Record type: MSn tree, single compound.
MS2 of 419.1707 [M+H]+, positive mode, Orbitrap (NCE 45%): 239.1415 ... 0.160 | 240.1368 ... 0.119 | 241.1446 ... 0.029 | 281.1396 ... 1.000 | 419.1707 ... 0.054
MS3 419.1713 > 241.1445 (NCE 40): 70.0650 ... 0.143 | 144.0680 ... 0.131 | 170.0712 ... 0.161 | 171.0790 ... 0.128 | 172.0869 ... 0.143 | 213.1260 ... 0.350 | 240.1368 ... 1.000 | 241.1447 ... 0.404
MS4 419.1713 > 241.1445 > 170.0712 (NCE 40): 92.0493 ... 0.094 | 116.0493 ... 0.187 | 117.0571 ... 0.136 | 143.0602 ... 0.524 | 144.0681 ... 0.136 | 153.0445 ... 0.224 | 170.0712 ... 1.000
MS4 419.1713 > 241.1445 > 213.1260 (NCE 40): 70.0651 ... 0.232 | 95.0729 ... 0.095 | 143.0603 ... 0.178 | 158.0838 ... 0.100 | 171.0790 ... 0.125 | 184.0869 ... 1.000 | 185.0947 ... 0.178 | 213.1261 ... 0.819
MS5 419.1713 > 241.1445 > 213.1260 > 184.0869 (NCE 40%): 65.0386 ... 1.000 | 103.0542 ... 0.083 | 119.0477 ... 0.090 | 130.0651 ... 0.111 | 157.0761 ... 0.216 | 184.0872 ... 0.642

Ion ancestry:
C23H23N4O4+ -(C9H6O4)-> C14H17N4+ -(C4H9N)-> C10H8N3+
C23H23N4O4+ -(C9H6O4)-> C14H17N4+ -(CH2N)-> C13H15N3+ -(C2H5)-> C11H10N3+
1. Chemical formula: C23H22N4O4
2. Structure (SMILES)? O=C(COc1ccc2c(c1)OCO2)Nc1ccc(-c2ccc(N3CCCC3)nn2)cc1
